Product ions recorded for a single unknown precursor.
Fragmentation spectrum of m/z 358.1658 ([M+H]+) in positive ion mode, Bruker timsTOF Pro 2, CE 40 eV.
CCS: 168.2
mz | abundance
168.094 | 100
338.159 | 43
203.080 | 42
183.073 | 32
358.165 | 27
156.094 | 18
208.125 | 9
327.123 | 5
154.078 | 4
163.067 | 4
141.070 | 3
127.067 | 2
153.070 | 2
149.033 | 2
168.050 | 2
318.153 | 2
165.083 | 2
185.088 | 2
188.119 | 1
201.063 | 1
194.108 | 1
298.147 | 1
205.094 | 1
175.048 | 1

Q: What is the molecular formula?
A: C16H19F4N5
Q: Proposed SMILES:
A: CCc1ncnc(N(C)CC2CCc3nc(C(F)(F)F)cn3C2)c1F
